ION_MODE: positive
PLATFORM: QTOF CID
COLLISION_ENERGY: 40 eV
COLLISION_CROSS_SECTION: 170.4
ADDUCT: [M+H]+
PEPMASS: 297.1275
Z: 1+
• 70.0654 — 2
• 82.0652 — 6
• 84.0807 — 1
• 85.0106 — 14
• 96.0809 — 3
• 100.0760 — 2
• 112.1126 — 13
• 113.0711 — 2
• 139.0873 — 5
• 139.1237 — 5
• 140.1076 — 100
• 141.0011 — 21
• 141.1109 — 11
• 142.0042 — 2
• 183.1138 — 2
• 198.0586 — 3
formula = C14H20N2O3S
smiles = CSc1ccc(C(=O)NCC(C)N2CCCCC2=O)o1
name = 5-(methylsulfanyl)-N-[2-(2-oxopiperidin-1-yl)propyl]furan-2-carboxamide
